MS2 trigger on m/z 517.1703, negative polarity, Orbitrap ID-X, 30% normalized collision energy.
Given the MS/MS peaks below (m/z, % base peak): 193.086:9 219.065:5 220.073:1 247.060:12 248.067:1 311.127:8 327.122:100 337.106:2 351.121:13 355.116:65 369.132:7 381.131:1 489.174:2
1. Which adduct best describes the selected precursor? [M-H]-
2. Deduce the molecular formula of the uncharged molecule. C26H30O11
3. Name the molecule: Phellamurin
4. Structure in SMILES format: C(C=C(C)C)c1c(OC2OC(CO)C(O)C(O)C2O)cc(O)c2c1OC(c1ccc(O)cc1)C(O)C2=O
